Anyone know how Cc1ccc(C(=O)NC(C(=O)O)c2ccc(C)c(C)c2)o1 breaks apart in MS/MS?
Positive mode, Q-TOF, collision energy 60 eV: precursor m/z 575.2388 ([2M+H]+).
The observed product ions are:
strong (>30%): 163.0757 [C10H11O2+]
medium (5-30%): 105.0684 [C8H9+] 107.0858 [C8H11+] 109.0276 [C6H5O2+] 121.0638 [C8H9O+] 134.0955 [C9H12N+] 135.0813 [C9H11O+]
Ion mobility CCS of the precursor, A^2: 238.8
